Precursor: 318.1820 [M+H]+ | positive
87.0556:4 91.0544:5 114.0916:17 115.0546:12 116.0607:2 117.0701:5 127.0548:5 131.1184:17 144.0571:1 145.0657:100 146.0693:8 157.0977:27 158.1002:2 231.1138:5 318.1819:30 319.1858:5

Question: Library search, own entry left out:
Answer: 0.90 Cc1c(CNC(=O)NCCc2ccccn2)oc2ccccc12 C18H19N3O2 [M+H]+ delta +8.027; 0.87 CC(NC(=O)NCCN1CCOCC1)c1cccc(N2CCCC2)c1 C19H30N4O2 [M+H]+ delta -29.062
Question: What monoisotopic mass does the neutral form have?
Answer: 317.1739
Question: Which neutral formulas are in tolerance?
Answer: C17H23N3O3 (+2.5 ppm), C16H28ClNO3 (-3.3 ppm), C17H23F4N (-6.1 ppm), C10H20FN9O2 (+7.3 ppm); 22 CHNOPSFCl formulas within 10 ppm
Question: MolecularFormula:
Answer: C17H23N3O3
Question: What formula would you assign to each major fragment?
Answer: 157.0977 C7H13N2O2+, 145.0657 C10H9O+, 114.0916 C6H12NO+
Question: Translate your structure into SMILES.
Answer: Cc1c(CNC(=O)NCCN2CCOCC2)oc2ccccc12
Question: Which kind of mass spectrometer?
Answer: Bruker timsTOF Pro 2
Question: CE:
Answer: 20/40/60 eV combined
Question: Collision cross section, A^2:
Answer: 175.6
